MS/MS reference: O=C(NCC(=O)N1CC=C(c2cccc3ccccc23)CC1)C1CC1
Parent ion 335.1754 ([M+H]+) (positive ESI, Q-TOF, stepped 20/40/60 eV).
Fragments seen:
Peak: 69.0336 / 20 "C4H5O+"; Peak: 98.0602 / 17 "C5H8NO+"; Peak: 126.0554 / 23 "C6H8NO2+"; Peak: 128.0620 / 4 "C10H8+"; Peak: 152.0628 / 9 "C12H8+"; Peak: 165.0705 / 19 "C13H9+"; Peak: 178.0784 / 75 "C14H10+"; Peak: 181.1020 / 12 "C14H13+"; Peak: 191.0861 / 5 "C15H11+"; Peak: 193.1017 / 100 "C15H13+"; Peak: 210.1284 / 85 "C15H16N+"; Peak: 267.1493 / 4 "C17H19N2O+"
